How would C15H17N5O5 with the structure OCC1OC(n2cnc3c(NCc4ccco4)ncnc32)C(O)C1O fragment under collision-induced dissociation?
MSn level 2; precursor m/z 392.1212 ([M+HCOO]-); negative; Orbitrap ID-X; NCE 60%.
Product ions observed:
44.9980 999
106.0284 66
133.0393 959
134.0472 870
158.0474 20
170.0472 77
186.0782 80
187.0623 27
196.0625 233
214.0730 778
